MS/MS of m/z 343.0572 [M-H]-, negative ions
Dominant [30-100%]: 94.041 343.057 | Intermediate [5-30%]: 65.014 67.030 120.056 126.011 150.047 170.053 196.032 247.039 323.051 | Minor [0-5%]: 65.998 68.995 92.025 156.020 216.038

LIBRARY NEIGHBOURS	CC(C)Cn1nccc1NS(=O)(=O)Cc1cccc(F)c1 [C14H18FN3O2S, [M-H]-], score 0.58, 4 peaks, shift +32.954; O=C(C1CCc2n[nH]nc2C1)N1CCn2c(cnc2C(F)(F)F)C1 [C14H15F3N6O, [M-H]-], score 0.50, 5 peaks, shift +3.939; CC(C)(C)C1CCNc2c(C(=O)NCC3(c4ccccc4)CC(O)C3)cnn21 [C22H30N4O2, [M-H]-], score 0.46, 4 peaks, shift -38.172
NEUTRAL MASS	344.0652
CANDIDATE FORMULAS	C8H13F5N2O7 (+0.5 ppm), C14H12ClF3N4O (-2.0 ppm), C9H15ClF2N6O2S (+3.2 ppm), C17H8N6O3 (-3.8 ppm), C15H15F3N2S2 (+4.7 ppm); 63 CHNOPSFCl formulas within 5 ppm
FORMULA	C14H12ClF3N4O
GROUPS	amide, benzene ring, pyrazole, trifluoromethyl, aryl chloride
SMILES	O=C(Nc1ccc(Cl)cc1)c1cnn2c1NCCC2C(F)(F)F
INSTRUMENT	Orbitrap ID-X, MSn scans merged into one pseudo-MS2
COLLISION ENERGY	NCE 20/40/45/60 merged
